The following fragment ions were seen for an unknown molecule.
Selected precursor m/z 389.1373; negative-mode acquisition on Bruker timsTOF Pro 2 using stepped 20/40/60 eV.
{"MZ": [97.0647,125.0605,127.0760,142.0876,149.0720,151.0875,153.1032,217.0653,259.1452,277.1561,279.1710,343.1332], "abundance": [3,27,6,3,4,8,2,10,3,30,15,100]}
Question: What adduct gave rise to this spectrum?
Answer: [M+HCOO]-
Question: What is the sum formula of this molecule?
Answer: C15H24N2O5S
Question: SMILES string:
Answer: CNC(=O)C1CCS(=O)(=O)C12CN(C(=O)C1(O)CC(C)(C)C1)C2
